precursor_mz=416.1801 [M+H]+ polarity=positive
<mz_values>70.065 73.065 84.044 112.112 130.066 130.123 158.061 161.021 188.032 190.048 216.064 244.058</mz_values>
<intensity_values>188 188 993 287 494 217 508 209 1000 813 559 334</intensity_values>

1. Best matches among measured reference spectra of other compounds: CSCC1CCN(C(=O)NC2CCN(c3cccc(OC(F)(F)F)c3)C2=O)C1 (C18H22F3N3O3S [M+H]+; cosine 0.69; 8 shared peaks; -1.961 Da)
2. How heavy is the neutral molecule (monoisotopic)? 415.1719
3. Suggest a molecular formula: C19H24F3N3O4
4. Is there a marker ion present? 70.065 = pyrrolinium (proline/pyrrolidine immonium)
5. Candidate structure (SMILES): CCC1CN(C(=O)NC2CCN(c3cccc(OC(F)(F)F)c3)C2=O)CC(C)O1
6. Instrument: Bruker timsTOF Pro 2
7. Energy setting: 60 eV
8. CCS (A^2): 204.2
